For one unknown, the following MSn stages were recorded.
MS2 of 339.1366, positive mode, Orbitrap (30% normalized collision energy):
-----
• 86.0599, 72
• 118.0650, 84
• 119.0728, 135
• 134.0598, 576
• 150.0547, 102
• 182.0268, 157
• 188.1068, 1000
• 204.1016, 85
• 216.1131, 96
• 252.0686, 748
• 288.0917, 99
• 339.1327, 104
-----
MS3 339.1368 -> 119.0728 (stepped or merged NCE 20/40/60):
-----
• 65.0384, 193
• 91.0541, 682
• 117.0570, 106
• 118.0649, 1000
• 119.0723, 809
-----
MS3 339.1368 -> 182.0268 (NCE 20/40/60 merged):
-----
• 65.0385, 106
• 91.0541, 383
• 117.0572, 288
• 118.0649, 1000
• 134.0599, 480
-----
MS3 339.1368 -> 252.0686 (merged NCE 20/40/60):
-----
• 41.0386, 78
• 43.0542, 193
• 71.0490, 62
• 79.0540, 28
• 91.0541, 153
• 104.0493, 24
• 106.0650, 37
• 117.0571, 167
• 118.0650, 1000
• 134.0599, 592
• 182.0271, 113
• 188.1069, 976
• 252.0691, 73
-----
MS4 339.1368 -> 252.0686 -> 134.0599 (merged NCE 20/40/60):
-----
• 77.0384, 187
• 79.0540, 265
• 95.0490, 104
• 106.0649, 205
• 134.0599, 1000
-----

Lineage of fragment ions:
C16H23N2O4S+ -(C8H14NO4S)-> C8H9N+
C16H23N2O4S+ -(C8H15NO2)-> C8H8NO2S+
C16H23N2O4S+ -(C4H9NO)-> C12H14NO3S+
1. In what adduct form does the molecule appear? [M+H]+
2. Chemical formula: C16H22N2O4S
3. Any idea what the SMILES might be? CC(C)C(=O)N1CCc2cc(S(=O)(=O)N3CCOCC3)ccc21
